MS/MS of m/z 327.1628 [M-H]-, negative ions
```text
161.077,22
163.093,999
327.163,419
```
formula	C18H21FN4O
rdbe	10
smiles	O=C(NCc1nncn1C1CC1)C1(c2cccc(F)c2)CCCC1
instrument	Bruker timsTOF Pro 2
collision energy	stepped 20/40/60 eV
ccs	175.9
